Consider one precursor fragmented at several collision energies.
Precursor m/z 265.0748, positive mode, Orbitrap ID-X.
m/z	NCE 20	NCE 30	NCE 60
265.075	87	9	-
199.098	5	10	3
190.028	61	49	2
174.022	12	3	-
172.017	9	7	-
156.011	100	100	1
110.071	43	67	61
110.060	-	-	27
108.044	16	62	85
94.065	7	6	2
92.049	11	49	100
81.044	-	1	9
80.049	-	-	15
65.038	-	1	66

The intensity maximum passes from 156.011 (C6H6NO2S+) at low energy to 92.049 (C6H6N+) at high energy.
1. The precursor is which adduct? [M+H]+
2. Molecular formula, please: C11H12N4O2S
3. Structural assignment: Cc1ccnc(NS(=O)(=O)c2ccc(N)cc2)n1
4. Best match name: sulfamerazine
